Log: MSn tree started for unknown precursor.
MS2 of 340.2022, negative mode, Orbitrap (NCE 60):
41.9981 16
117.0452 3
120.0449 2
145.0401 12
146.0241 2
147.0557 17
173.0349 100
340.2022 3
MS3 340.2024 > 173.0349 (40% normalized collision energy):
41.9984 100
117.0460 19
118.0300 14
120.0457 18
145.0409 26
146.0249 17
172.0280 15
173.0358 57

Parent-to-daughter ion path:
C20H26N3O2- -(C11H21N)-> C9H5N2O2-
1. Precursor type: [M-H]-
2. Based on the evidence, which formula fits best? C20H27N3O2
3. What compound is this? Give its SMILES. O=C1NCc2c(NC(=O)N3CCCC4(CCCCC4)CC3)cccc21
